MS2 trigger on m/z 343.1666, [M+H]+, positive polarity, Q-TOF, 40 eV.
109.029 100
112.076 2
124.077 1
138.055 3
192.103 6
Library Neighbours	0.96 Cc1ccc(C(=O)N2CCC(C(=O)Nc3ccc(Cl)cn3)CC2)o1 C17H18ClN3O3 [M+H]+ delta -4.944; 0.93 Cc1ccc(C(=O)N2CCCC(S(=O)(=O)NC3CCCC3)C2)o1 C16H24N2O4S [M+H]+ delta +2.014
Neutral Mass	342.1580
Candidate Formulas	C20H18N6 (+0.1 ppm), C11H27ClN6O2S (-3.4 ppm), C19H22N2O4 (+4.0 ppm), C14H23ClN6O2 (+6.5 ppm), C18H25F2O2P (+9.6 ppm); 57 CHNOPSFCl formulas within 10 ppm
Formula	C19H22N2O4
Fragments	192.103 C11H14NO2+, 138.055 C7H8NO2+, 109.029 C6H5O2+
Groups	amide, methoxy, benzene ring, piperidine, furan
Smiles	COc1ccccc1NC(=O)C1CCN(C(=O)c2occc2C)CC1
